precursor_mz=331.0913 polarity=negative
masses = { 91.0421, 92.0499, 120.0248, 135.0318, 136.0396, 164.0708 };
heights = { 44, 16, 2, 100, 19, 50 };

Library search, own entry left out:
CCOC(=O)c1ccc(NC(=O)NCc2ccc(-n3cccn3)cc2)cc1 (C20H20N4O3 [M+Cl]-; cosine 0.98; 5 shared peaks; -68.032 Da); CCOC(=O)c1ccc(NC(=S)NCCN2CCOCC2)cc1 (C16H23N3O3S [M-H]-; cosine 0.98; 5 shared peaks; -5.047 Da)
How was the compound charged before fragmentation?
[M-H]-
Calculate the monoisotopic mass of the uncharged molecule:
332.0995
Formula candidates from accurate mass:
C12H18ClFN6S (-0.1 ppm), C14H21ClF4S (-0.9 ppm), C12H17F5N2OS (+1.2 ppm), C17H17FN2O2S (-2.7 ppm), C15H16F4N2S (+4.6 ppm); 42 CHNOPSFCl formulas within 5 ppm
Predicted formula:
C17H17FN2O2S
Identify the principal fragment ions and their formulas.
164.0708 C9H10NO2-, 136.0396 C7H6NO2-, 135.0318 C7H5NO2-, 92.0499 C6H6N-, 91.0421 C6H5N-
Resolved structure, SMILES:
CCOC(=O)c1ccc(NC(=S)NCc2ccc(F)cc2)cc1
MS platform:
Orbitrap ID-X
CE:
NCE 60%
